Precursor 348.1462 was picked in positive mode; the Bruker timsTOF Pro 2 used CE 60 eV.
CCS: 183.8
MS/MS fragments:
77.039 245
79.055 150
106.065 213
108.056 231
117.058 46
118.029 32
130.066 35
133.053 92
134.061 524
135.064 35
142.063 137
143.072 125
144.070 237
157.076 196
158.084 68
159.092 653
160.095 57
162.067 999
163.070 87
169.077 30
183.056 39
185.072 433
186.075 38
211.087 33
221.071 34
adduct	[M+H]+
neutral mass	347.1382
candidate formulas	C12H23F2NO8 (-0.7 ppm), C19H17N5O2 (+2.0 ppm), C18H22ClN3O2 (-3.3 ppm), C10H23ClFN5O5 (+5.0 ppm), C11H24ClF2N5OS (+9.0 ppm); 64 CHNOPSFCl formulas within 10 ppm
formula	C19H17N5O2
fragments	185.072 C11H9N2O+; 162.067 C8H8N3O+; 159.092 C10H11N2+; 144.070 C9H8N2+; 77.039 C6H5+
smiles	Cc1[nH]c2ccnn2c(=O)c1CC(=O)Nc1ccc(C)c2ncccc12
